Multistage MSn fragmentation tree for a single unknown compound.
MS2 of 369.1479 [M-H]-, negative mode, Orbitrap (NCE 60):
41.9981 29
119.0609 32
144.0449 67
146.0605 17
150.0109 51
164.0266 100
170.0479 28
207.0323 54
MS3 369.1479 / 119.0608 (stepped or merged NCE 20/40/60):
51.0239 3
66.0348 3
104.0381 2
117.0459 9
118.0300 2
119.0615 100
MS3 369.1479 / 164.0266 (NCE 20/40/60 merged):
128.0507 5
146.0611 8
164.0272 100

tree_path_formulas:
C20H22ClN4O-, minus C13H15ClN2O gives C7H7N2-
C20H22ClN4O-, minus C11H15N3O gives C9H7ClN-
FORMULA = C20H23ClN4O
SMILES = CC(C)n1cc2c(n1)C(NC(=O)Cc1c[nH]c3cccc(Cl)c13)CCC2
